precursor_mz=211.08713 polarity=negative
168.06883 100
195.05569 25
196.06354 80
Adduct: [M-H]-
Formula: C13H12N2O
Precursor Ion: C13H11N2O-
Class: Alkaloids and derivatives > Harmala alkaloids
Smiles: COc1ccc2c(c1)[nH]c1c(C)nccc12
Name: Harmine
Main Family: Nitrariaceae
Instrument: Orbitrap ID-X
Collision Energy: 60% (normalized)
